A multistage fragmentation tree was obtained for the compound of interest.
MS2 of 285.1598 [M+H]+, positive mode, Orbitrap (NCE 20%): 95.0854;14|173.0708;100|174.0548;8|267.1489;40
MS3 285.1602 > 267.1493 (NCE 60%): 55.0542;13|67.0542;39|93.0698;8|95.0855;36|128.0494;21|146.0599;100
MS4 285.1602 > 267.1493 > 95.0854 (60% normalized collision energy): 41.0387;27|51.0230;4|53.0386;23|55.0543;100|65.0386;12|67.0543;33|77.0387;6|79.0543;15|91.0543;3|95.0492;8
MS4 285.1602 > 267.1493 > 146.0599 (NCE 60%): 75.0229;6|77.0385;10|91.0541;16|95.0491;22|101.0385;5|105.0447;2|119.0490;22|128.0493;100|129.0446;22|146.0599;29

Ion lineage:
C17H21N2O2+ -(H2O)-> C17H19N2O+ -(C10H8N2O)-> C7H11+
- Deduce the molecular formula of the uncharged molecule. C17H20N2O2
- Which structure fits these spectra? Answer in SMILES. O=C(NCC1(O)CCCCC1)c1ccc2ccccc2n1
